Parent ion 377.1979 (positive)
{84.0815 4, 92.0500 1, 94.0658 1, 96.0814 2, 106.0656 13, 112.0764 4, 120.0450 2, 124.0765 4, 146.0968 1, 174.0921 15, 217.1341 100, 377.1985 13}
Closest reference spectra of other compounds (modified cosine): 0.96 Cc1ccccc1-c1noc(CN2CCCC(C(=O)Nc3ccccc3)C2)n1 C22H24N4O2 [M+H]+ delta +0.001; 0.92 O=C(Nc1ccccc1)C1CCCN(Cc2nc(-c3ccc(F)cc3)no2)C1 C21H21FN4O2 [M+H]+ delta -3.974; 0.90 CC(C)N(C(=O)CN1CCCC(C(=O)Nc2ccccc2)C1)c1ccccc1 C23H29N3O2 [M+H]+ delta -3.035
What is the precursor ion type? [M+H]+
What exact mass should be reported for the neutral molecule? 376.1899
Elemental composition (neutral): C22H24N4O2
Assign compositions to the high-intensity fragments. 217.1341 C13H17N2O+; 174.0921 C11H12NO+; 106.0656 C7H8N+
Tentative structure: c1(CN2CCCC(C(=O)Nc3ccccc3)C2)nc(-c2ccc(C)cc2)no1
MS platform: Bruker timsTOF Pro 2
CE: 20/40/60 eV combined
CCS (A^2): 198.9
